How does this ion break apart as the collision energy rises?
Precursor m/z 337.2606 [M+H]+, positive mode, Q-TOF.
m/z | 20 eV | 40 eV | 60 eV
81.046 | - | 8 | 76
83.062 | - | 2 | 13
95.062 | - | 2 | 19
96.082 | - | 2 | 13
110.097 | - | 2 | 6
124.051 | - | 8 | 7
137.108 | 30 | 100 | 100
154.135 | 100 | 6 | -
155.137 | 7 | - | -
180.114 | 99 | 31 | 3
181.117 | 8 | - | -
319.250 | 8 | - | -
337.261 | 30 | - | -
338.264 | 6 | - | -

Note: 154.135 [C8H16N3+] is the top peak at low CE, replaced by 137.108 [C8H13N2+] once the energy is high.
Can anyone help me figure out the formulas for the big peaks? 180.114 C9H14N3O+; 154.135 C8H16N3+; 137.108 C8H13N2+; 96.082 C6H10N+; 95.062 C5H7N2+; 83.062 C4H7N2+; 81.046 C4H5N2+. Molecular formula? C18H32N4O2. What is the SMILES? c1cnc(CNC(=O)NC(C)(CO)C2CCCCC2)n1CC(C)C. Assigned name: 1-(2-cyclohexyl-1-hydroxypropan-2-yl)-3-{[1-(2-methylpropyl)-1H-imidazol-2-yl]methyl}urea.
